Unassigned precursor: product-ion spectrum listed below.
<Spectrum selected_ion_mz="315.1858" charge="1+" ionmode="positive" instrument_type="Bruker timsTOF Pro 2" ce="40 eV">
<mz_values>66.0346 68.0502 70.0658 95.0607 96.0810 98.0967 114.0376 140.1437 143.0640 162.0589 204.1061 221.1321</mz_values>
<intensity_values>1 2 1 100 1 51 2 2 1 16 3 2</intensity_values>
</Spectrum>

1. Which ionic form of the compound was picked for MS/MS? [M+H]+
2. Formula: C14H26N4O2S
3. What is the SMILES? Cc1n[nH]cc1CNC1CCN(S(=O)(=O)C(C)C)CC1C
